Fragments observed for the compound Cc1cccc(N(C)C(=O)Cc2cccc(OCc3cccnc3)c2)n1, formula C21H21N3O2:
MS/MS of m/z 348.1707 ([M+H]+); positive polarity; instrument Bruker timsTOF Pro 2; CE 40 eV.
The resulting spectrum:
92.0502;10 C6H6N+
93.0578;15 C6H7N+
108.0687;4 C6H8N2+
121.0766;2 C7H9N2+
122.0842;3 C7H10N2+
123.0926;100 C7H11N2+
155.0735;2 C11H9N+
170.0969;8 C12H12N+
181.0892;4 C13H11N+
197.0833;4 C13H11NO+
198.0917;21 C13H12NO+
226.0861;5 C14H12NO2+
CCS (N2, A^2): 174.2
